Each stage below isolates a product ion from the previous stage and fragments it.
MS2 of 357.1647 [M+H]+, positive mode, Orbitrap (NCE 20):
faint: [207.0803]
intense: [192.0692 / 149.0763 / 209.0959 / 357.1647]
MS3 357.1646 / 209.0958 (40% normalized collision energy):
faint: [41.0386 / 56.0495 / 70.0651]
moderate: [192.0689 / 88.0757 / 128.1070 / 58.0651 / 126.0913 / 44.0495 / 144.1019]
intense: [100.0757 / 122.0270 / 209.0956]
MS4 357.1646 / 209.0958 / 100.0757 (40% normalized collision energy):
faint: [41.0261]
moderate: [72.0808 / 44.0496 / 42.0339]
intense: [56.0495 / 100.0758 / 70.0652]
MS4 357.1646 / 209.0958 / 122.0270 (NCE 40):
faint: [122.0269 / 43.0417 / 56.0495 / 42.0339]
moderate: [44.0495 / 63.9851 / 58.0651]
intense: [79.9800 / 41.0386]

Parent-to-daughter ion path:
C17H26FN2O3S+, minus C10H9F gives C7H17N2O3S+, minus C2H7NO2S gives C5H10NO+
C17H26FN2O3S+, minus C10H9F gives C7H17N2O3S+, minus C4H9NO gives C3H8NO2S+
formula: C17H25FN2O3S
smiles: O=S(=O)(CCCN1CCOCC1)NC1CCCc2ccc(F)cc21
